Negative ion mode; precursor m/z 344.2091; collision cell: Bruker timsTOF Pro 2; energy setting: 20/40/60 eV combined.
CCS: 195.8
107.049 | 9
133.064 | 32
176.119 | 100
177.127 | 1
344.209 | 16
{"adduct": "[M-H]-", "formula": "C18H27N5O2", "precursor_ion": "C18H26N5O2-", "fragments": "176.119 C10H14N3-; 107.049 C7H7O-", "groups": "lactam; urea; pyridine; piperidine", "smiles": "O=C(NCCCN1CCCC1=O)Nc1ccc(N2CCCCC2)nc1", "name": "3-[3-(2-oxopyrrolidin-1-yl)propyl]-1-[6-(piperidin-1-yl)pyridin-3-yl]urea"}
